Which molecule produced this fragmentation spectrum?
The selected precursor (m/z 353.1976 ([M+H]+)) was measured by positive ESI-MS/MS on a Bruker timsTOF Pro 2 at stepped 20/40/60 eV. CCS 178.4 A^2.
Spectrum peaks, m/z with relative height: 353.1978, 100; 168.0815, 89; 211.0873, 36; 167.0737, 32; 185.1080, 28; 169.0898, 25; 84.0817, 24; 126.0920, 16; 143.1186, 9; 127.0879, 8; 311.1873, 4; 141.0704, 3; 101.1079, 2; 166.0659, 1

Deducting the [M+H]+ adduct from the precursor gives 353.1976 - 1.0073 = 352.1903 Da.
Got 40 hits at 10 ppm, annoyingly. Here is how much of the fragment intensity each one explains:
C11H26FN8O2P +0.8 ppm, 76%
C20H24N4O2 +1.1 ppm, 88%
C10H22F2N10O2 +2.3 ppm, 76%
C13H21FN10O +5.5 ppm, 75%
Fragment-based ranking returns C20H24N4O2; error = +1.1 ppm, RDBE = 11.
MS2 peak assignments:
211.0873 C13H11N2O+, loss of C7H14N2O
185.1080 C12H13N2+, loss of C8H12N2O2
169.0898 C12H11N+, loss of C8H14N3O2
168.0815 C12H10N+, loss of C8H15N3O2
167.0737 C12H9N+, loss of C8H16N3O2
126.0920 C7H12NO+, loss of C13H13N3O
84.0817 C5H10N+, loss of C15H15N3O2; tetrahydropyridinium (piperidine type)
Product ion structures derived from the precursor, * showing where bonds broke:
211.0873 *C(=O)NCc1cccc(-c2cccnc2)c1
185.1080 *NCc1cccc(-c2cccnc2)c1
169.0898 *Cc1cccc(-c2cccnc2)c1
168.0815 *Cc1cccc(-c2cccnc2)c1
The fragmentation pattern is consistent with CC(=O)N1CCC(NC(=O)NCc2cccc(-c3cccnc3)c2)CC1, formula C20H24N4O2.
